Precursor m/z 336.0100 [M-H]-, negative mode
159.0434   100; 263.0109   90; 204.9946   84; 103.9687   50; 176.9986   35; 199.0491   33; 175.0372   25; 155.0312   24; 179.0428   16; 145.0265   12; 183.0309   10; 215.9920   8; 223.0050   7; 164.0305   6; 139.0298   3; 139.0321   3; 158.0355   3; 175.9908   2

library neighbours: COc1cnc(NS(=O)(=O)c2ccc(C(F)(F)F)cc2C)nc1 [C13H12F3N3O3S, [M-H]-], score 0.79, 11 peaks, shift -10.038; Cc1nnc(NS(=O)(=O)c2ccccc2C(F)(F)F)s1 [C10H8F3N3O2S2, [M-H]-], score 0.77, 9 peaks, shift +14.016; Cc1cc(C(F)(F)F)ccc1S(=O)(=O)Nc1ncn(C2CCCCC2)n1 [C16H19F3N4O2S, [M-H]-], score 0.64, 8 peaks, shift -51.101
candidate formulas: C11H10F3N3O2S2 (+1.8 ppm), C19H3F4NO (+6.5 ppm), C11H14Cl2N3O3P (+6.8 ppm); 98 CHNOPSFCl formulas within 10 ppm
formula: C11H10F3N3O2S2
fragments: 204.9946 C8H4F3OS-, 176.9986 C7H4F3S-, 159.0434 C8H6F3-
groups: sulfonamide; benzene ring; trifluoromethyl
smiles: FC(F)(F)c1ccc(C)c(S(=O)(=O)Nc2nnc(C)s2)c1
name: 2-methyl-N-(5-methyl-1,3,4-thiadiazol-2-yl)-5-(trifluoromethyl)benzene-1-sulfonamide
instrument: Bruker timsTOF Pro 2
collision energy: 60 eV
ccs: 164.9
